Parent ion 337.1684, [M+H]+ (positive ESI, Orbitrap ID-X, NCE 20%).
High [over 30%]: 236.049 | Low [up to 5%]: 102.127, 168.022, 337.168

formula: C16H24N4O2S
precursor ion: C16H25N4O2S+
fragments: 236.049 C10H10N3O2S+
groups: amide; thioether
smiles: n1nc(NC(=O)C2CC2)ccc1SCC(=O)N(C(C)C)C(C)C
